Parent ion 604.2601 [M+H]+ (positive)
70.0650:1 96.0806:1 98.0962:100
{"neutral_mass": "603.2525", "candidate_formulas": "C32H35ClFN7O2 (+0.6 ppm), C40H33N3O3 (+1.0 ppm), C24H44ClF6N3OS2 (+1.6 ppm), C16H40F2N9O11P (-4.1 ppm); 274 CHNOPSFCl formulas within 5 ppm", "formula": "C32H35ClFN7O2", "fragments": "98.0962 C6H12N+", "smiles": "C=C(F)C(=O)N1CCN(c2nc(OCC3CCCN3C)nc3c2CCN(c2cccc4cccc(Cl)c24)C3)CC1CC#N", "instrument": "Orbitrap ID-X", "collision_energy": "NCE 20%"}
